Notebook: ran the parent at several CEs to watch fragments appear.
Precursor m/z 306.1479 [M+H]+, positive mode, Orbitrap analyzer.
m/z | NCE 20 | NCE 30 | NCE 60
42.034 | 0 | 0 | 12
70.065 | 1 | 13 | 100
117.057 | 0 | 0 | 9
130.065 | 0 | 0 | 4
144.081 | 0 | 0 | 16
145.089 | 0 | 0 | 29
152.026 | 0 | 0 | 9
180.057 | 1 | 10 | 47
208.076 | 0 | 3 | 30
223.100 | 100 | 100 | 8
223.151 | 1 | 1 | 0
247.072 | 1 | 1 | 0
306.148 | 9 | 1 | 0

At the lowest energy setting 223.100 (C12H16ClN2+) is the base peak; at the highest, 70.065 (C4H8N+) is.
Exercise: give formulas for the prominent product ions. 223.100 C12H16ClN2+, 208.076 C11H13ClN2+, 180.057 C10H11ClN+, 145.089 C10H11N+, 144.081 C10H10N+, 70.065 C4H8N+, 42.034 C2H4N+
Predicted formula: C15H20ClN5
Inferred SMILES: Cc1ccc(Cl)cc1N1CCN(Cc2nncn2C)CC1
Name: 1-(5-chloro-2-methylphenyl)-4-[(4-methyl-4H-1,2,4-triazol-3-yl)methyl]piperazine
